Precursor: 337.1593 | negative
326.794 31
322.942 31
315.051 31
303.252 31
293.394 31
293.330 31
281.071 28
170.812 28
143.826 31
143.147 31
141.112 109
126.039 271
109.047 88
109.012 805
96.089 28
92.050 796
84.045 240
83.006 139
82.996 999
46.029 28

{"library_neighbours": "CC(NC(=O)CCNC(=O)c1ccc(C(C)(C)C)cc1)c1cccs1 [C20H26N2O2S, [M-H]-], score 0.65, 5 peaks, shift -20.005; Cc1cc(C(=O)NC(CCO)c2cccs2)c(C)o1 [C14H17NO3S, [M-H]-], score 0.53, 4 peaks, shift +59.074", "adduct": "[M-H]-", "neutral_mass": "338.1664", "formula": "C17H26N2O3S", "smiles": "s1cccc1C(CC(=O)NCC1CC(C)OC(C)C1)NC(C)=O", "instrument": "Bruker timsTOF Pro 2", "collision_energy": "60 eV", "ccs": "194.1"}
